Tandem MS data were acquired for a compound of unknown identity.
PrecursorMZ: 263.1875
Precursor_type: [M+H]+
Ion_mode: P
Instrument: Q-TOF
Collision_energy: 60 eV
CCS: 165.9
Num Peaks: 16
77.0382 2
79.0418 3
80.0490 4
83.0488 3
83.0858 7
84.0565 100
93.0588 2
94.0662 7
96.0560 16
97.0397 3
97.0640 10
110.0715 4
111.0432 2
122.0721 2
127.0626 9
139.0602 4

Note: [M+H]+ assumed; M = 263.1875 - 1.0073 = 262.1802 Da.
The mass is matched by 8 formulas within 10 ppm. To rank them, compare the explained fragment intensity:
C14H22N4O +3.3 ppm, 100%
C7H19FN10 +9.2 ppm, 94%
C12H27N2O2P -3.0 ppm, 87%
C11H23FN4O2 -1.1 ppm, 74%
C11H26N4OS -9.6 ppm, 67%
Fragment-based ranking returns C14H22N4O; error = +3.3 ppm, RDBE = 6.
Interpretation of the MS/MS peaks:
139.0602 C5H7N4O+, loss of C9H16
127.0626 C4H7N4O+, loss of C10H16
94.0662 C6H8N+, loss of C8H15N3O
84.0565 C3H6N3+, loss of C11H17NO
83.0858 C6H11+, loss of C8H12N4O
83.0488 C5H7O+, loss of C9H16N4
80.0490 C5H6N+, loss of C9H17N3O
The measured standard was N-cyclohexyl-N-(cyclopropylmethyl)-1-methyl-1H-1,2,3-triazole-5-carboxamide (C14H22N4O), SMILES Cn1nncc1C(=O)N(CC1CC1)C1CCCCC1.
